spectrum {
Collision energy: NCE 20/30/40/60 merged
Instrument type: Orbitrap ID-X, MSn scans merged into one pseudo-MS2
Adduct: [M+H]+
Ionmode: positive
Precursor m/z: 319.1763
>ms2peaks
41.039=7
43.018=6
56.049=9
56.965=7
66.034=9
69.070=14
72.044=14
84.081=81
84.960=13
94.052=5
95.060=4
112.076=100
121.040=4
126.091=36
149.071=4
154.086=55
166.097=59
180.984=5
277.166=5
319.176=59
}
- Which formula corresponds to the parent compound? C16H22N4O3
- What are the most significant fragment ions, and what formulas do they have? 166.097 C8H12N3O+; 112.076 C6H10NO+; 84.081 C5H10N+
- Are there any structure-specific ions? 84.081 = tetrahydropyridinium (piperidine type)
- Translate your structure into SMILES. CC(=O)N1CCCC(C(=O)Nc2cc(C(=O)N(C)C)ccn2)C1
